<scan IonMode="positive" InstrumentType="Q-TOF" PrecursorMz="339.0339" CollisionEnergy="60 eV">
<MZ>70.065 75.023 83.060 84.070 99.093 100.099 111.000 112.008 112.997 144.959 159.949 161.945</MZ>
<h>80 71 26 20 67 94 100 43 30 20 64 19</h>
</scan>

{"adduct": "[M+H]+", "formula": "C12H16Cl2N2O3S", "smiles": "COc1c(S(=O)(=O)N2CCN(C)CC2)ccc(Cl)c1Cl"}
